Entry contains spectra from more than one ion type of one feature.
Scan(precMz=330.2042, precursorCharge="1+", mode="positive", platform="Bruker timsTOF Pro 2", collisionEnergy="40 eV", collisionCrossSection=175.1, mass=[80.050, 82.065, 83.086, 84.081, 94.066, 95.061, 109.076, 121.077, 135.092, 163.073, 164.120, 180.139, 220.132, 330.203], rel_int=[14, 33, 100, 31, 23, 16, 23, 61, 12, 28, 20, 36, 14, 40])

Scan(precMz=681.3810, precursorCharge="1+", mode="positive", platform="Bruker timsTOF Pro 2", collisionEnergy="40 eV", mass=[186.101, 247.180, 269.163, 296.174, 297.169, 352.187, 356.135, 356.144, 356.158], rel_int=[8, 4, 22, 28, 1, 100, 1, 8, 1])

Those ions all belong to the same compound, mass 329.1969 from 330.2042 as [M+H]+; 329.1959 from 681.3810 as [2M+Na]+.
Elemental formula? C16H23N7O. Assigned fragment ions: from the [2M+Na]+ precursor, 352.187 C16H23N7NaO+. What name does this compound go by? 2-cyclopentyl-1-(4-{[1,2,3,4]tetrazolo[1,5-b]pyridazin-6-yl}-1,4-diazepan-1-yl)ethan-1-one. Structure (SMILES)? O=C(CC1CCCC1)N1CCCN(c2ccc3nnnn3n2)CC1.
